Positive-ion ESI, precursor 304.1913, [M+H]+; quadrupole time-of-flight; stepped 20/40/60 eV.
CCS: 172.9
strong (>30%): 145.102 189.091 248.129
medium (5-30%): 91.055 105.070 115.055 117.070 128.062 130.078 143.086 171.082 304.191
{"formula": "C18H25NO3", "name": "8-{[(5,5-dimethyloxolan-3-yl)amino]methyl}-5,6,7,8-tetrahydronaphthalene-2-carboxylic acid", "smiles": "CC1(C)CC(NCC2CCCc3ccc(C(=O)O)cc32)CO1"}
